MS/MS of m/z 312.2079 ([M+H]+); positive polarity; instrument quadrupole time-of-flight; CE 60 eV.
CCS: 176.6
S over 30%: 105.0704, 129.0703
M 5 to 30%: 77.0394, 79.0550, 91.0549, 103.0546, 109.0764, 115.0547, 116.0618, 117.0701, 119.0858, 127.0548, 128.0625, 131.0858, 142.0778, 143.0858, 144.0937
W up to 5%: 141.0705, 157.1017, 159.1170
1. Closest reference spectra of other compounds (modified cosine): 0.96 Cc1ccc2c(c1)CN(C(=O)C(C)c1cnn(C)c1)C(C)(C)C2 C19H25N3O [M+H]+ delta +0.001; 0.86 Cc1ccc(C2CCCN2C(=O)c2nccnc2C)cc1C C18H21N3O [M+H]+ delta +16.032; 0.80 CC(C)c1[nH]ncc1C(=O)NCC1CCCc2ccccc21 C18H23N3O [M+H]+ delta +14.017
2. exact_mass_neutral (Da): 311.1998
3. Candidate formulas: C19H25N3O (+2.8 ppm), C12H22FN9 (+7.7 ppm), C16H29N3OS (-8.1 ppm), C13H30ClN3O3 (+9.8 ppm); 15 CHNOPSFCl formulas within 10 ppm
4. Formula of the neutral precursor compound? C19H25N3O
5. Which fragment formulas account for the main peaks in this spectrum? 144.0937 C11H12+; 129.0703 C10H9+; 115.0547 C9H7+; 105.0704 C8H9+; 91.0549 C7H7+
6. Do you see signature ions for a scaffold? 91.0549 = benzyl/tropylium
7. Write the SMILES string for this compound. n1cc(C(C)C(=O)N2Cc3cccc(C)c3CC2(C)C)cn1C
